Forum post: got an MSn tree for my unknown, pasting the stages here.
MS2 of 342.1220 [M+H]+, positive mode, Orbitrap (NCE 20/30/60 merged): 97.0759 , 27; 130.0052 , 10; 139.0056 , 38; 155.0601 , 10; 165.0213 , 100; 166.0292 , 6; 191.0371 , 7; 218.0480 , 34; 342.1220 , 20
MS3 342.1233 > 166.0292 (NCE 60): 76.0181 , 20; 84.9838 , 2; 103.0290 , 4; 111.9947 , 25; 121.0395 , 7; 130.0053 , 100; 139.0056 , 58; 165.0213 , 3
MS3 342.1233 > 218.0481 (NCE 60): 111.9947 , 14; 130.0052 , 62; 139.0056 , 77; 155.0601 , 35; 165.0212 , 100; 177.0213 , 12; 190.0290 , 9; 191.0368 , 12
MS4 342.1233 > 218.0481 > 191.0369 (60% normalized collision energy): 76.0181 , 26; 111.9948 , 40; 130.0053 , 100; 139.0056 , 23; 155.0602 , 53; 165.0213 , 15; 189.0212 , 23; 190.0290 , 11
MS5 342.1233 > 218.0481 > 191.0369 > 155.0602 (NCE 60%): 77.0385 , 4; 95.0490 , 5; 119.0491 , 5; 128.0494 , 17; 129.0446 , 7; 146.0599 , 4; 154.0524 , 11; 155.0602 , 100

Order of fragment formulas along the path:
C16H17ClN7+ -(C8H10N5)-> C8H7ClN2+
Q: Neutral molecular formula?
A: C16H16ClN7
Q: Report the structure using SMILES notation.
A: c1cc(Cl)cn2cc(Cn3cc(Cn4ccnc4CC)nn3)nc12
Q: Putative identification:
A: 1-({6-chloroimidazo[1,2-a]pyridin-2-yl}methyl)-4-[(2-ethyl-1H-imidazol-1-yl)methyl]-1H-1,2,3-triazole
